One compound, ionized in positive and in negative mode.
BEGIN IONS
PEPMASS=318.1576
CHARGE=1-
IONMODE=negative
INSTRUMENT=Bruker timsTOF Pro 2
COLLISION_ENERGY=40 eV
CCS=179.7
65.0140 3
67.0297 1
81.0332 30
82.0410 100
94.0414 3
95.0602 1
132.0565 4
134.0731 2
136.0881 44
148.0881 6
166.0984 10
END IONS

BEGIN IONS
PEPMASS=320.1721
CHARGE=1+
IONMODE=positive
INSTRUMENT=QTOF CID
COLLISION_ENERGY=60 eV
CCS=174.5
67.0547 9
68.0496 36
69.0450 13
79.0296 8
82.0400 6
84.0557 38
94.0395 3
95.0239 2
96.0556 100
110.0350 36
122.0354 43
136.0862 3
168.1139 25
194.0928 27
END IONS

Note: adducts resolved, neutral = 319.1649 from 318.1576 as [M-H]-; 319.1648 from 320.1721 as [M+H]+.
Question: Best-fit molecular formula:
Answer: C15H21N5O3
Question: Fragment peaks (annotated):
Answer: from the [M-H]- precursor, 166.0984 C8H12N3O-; 148.0881 C8H10N3-; 136.0881 C7H10N3-; 82.0410 C3H4N3-; 81.0332 C5H5O-
Question: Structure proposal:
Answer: Cc1noc(C)c1CNC(=O)Nc1ccnn1CC1CCOC1
